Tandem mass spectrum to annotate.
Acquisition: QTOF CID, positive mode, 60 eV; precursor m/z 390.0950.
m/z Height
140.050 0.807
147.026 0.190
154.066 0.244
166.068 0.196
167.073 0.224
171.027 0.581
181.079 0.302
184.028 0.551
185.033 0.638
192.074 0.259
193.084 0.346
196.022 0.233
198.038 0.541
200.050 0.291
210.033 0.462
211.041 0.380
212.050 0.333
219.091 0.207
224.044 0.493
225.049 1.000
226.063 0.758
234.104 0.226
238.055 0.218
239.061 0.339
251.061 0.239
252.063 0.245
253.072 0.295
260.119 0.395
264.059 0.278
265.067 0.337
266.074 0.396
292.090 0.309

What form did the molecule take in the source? [M+H]+
Fragment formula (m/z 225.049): C13H9N2S+
Neutral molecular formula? C18H19N3O3S2
Functional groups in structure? methoxy, aniline nitrogen, benzene ring, thiophene, pyrimidine
Please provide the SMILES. COCc1nc(N2CCS(=O)(=O)CC2)c2c(-c3ccccc3)csc2n1
